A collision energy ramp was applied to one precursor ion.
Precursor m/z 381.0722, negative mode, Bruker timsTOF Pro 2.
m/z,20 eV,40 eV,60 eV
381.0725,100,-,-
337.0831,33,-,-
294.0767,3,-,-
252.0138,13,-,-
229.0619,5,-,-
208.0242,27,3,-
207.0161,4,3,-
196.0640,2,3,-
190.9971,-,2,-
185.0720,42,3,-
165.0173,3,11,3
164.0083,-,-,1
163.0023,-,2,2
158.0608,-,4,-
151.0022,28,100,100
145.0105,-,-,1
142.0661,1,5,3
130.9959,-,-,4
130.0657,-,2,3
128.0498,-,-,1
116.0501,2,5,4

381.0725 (C20H14FN2O3S-) rules the low-energy spectrum, and 151.0022 (C8H4FS-) rules the high-energy one.
Ionization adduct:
[M-H]-
Major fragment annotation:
337.0831 C19H14FN2OS-; 252.0138 C11H7FNO3S-; 208.0242 C10H7FNOS-; 185.0720 C11H9N2O-; 151.0022 C8H4FS-
Molecular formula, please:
C20H15FN2O3S
Report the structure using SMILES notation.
O=C(NC(Cc1c[nH]c2ccccc12)C(=O)O)c1cc2cc(F)ccc2s1
